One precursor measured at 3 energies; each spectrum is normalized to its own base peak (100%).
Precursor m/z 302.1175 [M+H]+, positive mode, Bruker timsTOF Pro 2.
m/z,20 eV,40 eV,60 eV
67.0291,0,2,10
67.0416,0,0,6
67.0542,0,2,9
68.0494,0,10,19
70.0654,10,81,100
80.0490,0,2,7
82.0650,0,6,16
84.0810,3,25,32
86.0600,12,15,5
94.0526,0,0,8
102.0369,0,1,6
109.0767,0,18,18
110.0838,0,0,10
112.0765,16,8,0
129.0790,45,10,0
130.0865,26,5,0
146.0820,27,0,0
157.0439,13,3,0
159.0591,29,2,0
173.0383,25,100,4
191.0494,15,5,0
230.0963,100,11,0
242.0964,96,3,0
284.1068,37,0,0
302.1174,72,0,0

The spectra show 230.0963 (C9H16N3O2S+) as the strongest signal at low energy, with 70.0654 (C4H8N+) taking its place at high energy.
Q: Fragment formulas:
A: 284.1068 C12H18N3O3S+, 242.0964 C10H16N3O2S+, 230.0963 C9H16N3O2S+, 173.0383 C6H9N2O2S+, 157.0439 C6H9N2OS+, 130.0865 C6H12NO2+, 129.0790 C6H11NO2+, 112.0765 C6H10NO+
Q: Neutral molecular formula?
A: C12H19N3O4S
Q: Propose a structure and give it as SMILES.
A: CC(C)c1ncc(S(=O)(=O)N(CCC(=O)O)C2CC2)[nH]1
